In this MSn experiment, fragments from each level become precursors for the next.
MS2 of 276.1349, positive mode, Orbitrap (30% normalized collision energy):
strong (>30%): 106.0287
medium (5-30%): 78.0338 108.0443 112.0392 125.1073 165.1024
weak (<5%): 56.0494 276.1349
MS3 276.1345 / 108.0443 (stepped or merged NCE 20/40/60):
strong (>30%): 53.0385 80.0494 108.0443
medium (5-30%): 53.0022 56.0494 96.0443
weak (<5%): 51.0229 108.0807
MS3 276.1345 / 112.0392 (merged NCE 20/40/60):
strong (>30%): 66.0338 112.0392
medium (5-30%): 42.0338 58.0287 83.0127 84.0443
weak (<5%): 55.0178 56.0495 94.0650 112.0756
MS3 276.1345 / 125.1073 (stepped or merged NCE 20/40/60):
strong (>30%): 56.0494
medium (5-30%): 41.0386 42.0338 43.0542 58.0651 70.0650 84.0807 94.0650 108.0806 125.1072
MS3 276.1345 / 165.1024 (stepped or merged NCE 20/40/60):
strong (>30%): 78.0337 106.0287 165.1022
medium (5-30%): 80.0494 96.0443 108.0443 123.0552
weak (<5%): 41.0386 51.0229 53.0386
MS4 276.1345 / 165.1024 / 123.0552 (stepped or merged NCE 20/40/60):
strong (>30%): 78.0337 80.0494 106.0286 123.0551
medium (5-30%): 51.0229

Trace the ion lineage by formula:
C14H18N3O3+, minus C8H12N2O2 gives C6H6NO+
C14H18N3O3+, minus C9H12N2O gives C5H6NO2+
C14H18N3O3+, minus C7H5NO3 gives C7H13N2+
C14H18N3O3+, minus C5H5NO2 gives C9H13N2O+, minus C3H6 gives C6H7N2O+
- How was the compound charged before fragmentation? [M+H]+
- What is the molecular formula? C14H17N3O3
- Translate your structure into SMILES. CCCN(C(=O)c1cccnc1)C1CC(=O)N(C)C1=O
